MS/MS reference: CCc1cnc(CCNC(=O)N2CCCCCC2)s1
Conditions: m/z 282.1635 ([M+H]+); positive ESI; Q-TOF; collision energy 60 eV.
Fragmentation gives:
s [> 30 %]: [112.0223 [C5H6NS+], 125.0300 [C6H7NS+], 127.0458 [C6H9NS+], 140.0537 [C7H10NS+]]
m [5–30 %]: [85.0109, 87.0266, 98.0969 [C6H12N+], 100.1126 [C6H14N+]]
w [≤ 5 %]: [70.9952, 72.0028, 80.0496 [C5H6N+], 83.0860 [C6H11+], 97.0108 [C5H5S+], 124.0225 [C6H6NS+], 126.0913 [C7H12NO+], 183.0594 [C8H11N2OS+]]
